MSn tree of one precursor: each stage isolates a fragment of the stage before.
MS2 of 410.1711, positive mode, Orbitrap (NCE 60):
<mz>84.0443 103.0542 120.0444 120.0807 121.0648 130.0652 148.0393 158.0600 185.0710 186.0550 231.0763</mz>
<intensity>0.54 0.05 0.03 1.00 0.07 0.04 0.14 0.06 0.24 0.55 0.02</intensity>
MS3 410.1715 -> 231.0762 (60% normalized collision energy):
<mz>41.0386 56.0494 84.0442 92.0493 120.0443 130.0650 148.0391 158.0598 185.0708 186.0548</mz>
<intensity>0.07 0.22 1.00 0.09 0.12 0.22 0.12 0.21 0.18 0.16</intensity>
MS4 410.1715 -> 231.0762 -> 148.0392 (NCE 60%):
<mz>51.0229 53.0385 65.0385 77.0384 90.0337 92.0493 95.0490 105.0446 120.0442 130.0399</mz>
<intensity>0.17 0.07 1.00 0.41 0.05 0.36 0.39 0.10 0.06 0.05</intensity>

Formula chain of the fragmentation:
C22H24N3O5+ -(C10H13NO2)-> C12H11N2O3+ -(C4H5NO)-> C8H6NO2+
1. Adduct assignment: [M+H]+
2. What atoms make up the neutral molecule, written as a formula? C22H23N3O5
3. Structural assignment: COC(=O)C(Cc1ccccc1)NC(=O)CCC1NC(=O)c2ccccc2NC1=O
